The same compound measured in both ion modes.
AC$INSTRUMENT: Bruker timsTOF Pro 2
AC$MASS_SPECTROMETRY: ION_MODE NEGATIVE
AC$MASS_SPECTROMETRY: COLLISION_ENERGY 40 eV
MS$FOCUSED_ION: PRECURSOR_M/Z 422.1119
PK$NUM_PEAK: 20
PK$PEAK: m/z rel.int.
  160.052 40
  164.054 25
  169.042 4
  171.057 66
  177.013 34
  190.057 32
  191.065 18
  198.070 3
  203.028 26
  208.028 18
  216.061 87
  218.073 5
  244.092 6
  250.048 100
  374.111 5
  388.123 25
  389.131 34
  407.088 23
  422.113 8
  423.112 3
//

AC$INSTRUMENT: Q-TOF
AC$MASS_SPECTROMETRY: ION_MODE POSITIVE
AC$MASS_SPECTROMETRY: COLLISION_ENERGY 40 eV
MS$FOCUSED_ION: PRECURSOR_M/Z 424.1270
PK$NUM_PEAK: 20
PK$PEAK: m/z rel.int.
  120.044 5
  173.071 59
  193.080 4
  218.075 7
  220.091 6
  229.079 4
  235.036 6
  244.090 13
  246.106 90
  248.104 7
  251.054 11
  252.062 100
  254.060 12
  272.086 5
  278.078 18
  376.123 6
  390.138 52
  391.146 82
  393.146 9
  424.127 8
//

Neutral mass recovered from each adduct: 423.1192 from 422.1119 as [M-H]-, 423.1197 from 424.1270 as [M+H]+.
Question: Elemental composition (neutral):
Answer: C21H21N5OS2
Question: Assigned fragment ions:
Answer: from the [M-H]- precursor, 250.048 C11H12N3S2-; 216.061 C11H10N3S-; 203.028 C10H7N2OS-; 190.057 C10H10N2S-; 171.057 C10H7N2O-
Question: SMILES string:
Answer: CC1CCc2c(sc3nc(SC(C)c4nc5ccccc5c(=O)[nH]4)nc(N)c23)C1
